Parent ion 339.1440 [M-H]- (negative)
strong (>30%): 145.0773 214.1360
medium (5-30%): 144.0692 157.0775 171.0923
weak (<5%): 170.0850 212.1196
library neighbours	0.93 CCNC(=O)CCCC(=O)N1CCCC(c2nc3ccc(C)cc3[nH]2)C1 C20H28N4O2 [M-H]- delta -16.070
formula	C16H19F3N4O
fragments	157.0775 C10H9N2-; 145.0773 C9H9N2-; 144.0692 C9H8N2-
smiles	Cc1ccc2[nH]c(C3CCCN(C(=O)NCC(F)(F)F)C3)nc2c1
name	3-(5-methyl-1H-1,3-benzodiazol-2-yl)-N-(2,2,2-trifluoroethyl)piperidine-1-carboxamide
instrument	Bruker timsTOF Pro 2
collision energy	60 eV
ccs	176.3
